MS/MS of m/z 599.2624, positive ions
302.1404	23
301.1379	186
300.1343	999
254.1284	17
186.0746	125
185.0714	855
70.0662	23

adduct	[2M+H]+
formula	C16H17N3O3
diagnostic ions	70.0662 = pyrrolinium (proline/pyrrolidine immonium)
smiles	O=C(O)C1CCCN1C(=O)c1cnn(-c2ccccc2C)c1
instrument	Bruker timsTOF Pro 2
collision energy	20/40/60 eV combined
ccs	240.0
